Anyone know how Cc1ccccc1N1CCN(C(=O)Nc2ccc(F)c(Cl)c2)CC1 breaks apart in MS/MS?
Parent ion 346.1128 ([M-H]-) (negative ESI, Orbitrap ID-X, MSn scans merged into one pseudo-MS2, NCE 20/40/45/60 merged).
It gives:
346.112 ... 100 (C18H18ClFN3O-), 175.123 ... 57 (C11H15N2-), 169.981 ... 16 (C7H2ClFNO-), 144.002 ... 5 (C6H4ClFN-), 113.999 ... 3, 106.066 ... 2 (C7H8N-), 86.004 ... 2 (C6N-), 56.050 ... 2 (C3H6N-), 41.998 ... 3 (CNO-)
